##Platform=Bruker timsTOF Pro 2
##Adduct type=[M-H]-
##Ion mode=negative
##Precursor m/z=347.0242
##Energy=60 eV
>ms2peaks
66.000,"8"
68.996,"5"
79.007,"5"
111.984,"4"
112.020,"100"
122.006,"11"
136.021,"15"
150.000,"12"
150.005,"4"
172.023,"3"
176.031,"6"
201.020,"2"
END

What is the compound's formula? C14H12ClF3N2OS. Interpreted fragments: 150.000 C7H4NOS-; 112.020 C5H3FNO-; 68.996 CF3-. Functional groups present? amide, benzene ring, thiazole, trifluoromethyl, aryl chloride. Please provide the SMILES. O=C(CCC(F)(F)F)NCc1cnc(-c2ccc(Cl)cc2)s1.
